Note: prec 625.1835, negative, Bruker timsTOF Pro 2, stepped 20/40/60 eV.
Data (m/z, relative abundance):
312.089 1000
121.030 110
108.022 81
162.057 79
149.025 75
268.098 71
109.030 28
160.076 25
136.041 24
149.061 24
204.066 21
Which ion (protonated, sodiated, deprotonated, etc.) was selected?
[2M-H]-
Based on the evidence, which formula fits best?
C17H15NO5
Identify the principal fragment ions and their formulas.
312.089 C17H14NO5-; 162.057 C9H8NO2-; 149.025 C8H5O3-; 121.030 C7H5O2-; 108.022 C6H4O2-
Functional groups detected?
carboxylic acid; amide; benzene ring
SMILES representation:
CC1Oc2ccccc2OC1C(=O)Nc1cccc(C(=O)O)c1
Name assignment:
3-(3-methyl-2,3-dihydro-1,4-benzodioxine-2-amido)benzoic acid
